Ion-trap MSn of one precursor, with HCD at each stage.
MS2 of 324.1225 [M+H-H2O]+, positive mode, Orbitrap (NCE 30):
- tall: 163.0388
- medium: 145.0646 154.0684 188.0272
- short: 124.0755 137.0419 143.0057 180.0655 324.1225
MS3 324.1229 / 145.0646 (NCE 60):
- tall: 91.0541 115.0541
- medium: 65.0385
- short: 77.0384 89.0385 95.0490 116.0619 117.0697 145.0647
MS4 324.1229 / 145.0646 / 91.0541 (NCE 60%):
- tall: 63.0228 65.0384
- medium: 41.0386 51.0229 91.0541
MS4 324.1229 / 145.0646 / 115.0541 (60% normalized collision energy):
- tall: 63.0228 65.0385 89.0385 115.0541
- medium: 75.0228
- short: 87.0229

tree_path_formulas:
C19H18NO4+, minus C9H9NO3 gives C10H9O+, minus C3H2O gives C7H7+
C19H18NO4+, minus C9H9NO3 gives C10H9O+, minus CH2O gives C9H7+
formula: C19H19NO5
smiles: COC(=O)c1ccc(C(=O)NCC2(O)CCOc3ccccc32)cc1
